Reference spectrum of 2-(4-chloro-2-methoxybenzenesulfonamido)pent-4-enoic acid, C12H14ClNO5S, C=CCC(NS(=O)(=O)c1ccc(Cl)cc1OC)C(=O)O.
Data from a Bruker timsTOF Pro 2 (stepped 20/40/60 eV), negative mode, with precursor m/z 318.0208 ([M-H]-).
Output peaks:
77.966 4 NO2S-
141.008 25
187.958 4 C6H3ClNO2S-
190.958 2 C6H4ClO3S-
204.974 100 C7H6ClO3S-
219.984 61 C7H7ClNO3S-
318.020 69 C12H13ClNO5S-
